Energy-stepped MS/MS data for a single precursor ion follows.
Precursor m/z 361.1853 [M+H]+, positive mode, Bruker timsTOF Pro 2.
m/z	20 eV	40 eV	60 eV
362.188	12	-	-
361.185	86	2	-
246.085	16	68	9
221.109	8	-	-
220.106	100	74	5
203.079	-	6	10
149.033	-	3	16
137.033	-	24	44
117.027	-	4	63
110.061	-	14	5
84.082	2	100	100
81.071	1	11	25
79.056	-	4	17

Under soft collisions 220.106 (C9H13F3N3+) leads; under hard collisions 84.082 (C5H10N+) leads.
Question: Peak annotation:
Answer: 246.085 C10H11F3N3O+; 220.106 C9H13F3N3+; 149.033 C5H4F3N2+; 137.033 C4H4F3N2+; 84.082 C5H10N+; 81.071 C6H9+
Question: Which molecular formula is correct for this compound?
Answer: C16H23F3N4O2
Question: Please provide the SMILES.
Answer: O=C(NC1CCCOCC1)N1CCC(n2ccc(C(F)(F)F)n2)CC1
